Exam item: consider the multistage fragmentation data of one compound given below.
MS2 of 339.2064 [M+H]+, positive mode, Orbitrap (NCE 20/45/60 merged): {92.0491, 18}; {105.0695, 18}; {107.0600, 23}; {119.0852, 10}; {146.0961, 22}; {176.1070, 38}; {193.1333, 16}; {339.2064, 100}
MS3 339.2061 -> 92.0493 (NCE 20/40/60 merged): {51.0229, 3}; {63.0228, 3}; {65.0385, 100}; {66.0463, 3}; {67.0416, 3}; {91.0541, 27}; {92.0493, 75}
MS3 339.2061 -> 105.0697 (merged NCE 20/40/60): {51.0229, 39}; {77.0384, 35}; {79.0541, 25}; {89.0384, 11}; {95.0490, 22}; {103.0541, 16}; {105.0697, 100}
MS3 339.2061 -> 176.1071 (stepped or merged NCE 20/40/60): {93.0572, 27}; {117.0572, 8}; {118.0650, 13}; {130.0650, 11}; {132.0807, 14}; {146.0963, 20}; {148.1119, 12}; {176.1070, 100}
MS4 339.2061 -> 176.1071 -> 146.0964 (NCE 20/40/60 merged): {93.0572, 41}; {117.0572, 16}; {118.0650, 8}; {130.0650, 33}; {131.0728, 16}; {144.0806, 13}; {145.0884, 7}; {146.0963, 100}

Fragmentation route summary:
C21H27N2O2+ -(C15H21NO2)-> C6H6N+
C21H27N2O2+ -(C13H18N2O2)-> C8H9+
C21H27N2O2+ -(C10H13NO)-> C11H14NO+ -(CH2O)-> C10H12N+
- Neutral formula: C21H26N2O2
- SMILES: Cc1ccccc1CCC(=O)NC(c1cccnc1)C1CCOCC1
